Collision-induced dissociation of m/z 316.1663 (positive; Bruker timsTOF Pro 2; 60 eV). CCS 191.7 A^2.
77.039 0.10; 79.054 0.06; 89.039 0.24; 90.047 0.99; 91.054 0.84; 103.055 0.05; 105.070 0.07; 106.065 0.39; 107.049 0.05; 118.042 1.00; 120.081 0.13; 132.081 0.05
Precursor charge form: [M+H]+
Possible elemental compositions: C17H21N3O3 (+2.3 ppm), C16H26ClNO3 (-3.5 ppm), C11H22N7O2P (+5.6 ppm); 34 CHNOPSFCl formulas within 10 ppm
What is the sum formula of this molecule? C17H21N3O3
Major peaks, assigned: 107.049 C7H7O+; 106.065 C7H8N+; 103.055 C8H7+; 91.054 C7H7+; 90.047 C7H6+; 89.039 C7H5+; 79.054 C6H7+; 77.039 C6H5+
Class-specific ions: 91.054 = benzyl/tropylium, 77.039 = phenyl
Annotated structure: CC(C)CC(NC(=O)c1ccc(Cn2ccnc2)cc1)C(=O)O
Which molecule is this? 2-({4-[(1H-imidazol-1-yl)methyl]phenyl}formamido)-4-methylpentanoic acid
